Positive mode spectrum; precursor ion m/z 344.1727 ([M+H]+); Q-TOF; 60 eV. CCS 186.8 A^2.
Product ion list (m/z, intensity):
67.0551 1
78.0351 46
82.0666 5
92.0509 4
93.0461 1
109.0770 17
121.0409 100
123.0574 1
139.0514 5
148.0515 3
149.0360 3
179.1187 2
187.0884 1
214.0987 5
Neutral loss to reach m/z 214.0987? C5H10N2O2. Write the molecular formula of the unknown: C17H21N5O3. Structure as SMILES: CC(C)c1nc(C2(NC(=O)c3ccc(C(N)=O)cn3)CCCC2)no1.
